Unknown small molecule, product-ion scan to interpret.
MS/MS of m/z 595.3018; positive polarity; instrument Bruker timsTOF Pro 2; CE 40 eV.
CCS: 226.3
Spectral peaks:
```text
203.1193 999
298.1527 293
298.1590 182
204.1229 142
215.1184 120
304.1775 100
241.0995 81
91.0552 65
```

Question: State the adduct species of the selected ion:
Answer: [2M+H]+
Question: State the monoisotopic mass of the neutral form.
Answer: 297.1477
Question: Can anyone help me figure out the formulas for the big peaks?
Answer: 215.1184 C13H15N2O+; 203.1193 C12H15N2O+; 91.0552 C7H7+
Question: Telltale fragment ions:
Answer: 91.0552 = benzyl/tropylium
Question: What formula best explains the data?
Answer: C17H19N3O2
Question: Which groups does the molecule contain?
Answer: urea, benzene ring, pyridine
Question: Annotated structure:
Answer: O=C(NCc1ccc(Cn2ccccc2=O)cc1)NC1CC1
